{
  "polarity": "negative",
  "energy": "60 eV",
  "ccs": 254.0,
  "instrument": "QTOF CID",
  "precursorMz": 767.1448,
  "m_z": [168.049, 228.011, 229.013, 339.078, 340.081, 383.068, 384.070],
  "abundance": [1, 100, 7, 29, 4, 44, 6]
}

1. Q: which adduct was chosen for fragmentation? [2M-H]-
2. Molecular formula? C17H15F3N2O3S
3. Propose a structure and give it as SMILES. O=C(O)C1CCCN(C(=O)c2csc(-c3cccc(C(F)(F)F)c3)n2)C1
